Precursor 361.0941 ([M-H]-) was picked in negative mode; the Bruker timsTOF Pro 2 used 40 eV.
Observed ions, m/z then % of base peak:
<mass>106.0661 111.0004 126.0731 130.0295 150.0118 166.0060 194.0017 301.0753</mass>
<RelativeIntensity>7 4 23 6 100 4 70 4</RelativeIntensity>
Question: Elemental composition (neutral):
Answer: C16H18ClF3N2O2
Question: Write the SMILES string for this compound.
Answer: CC1(C)C(C(F)(F)F)CCN1C(=O)CNC(=O)c1cccc(Cl)c1
Question: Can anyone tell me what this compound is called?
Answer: 3-chloro-N-{2-[2,2-dimethyl-3-(trifluoromethyl)pyrrolidin-1-yl]-2-oxoethyl}benzamide
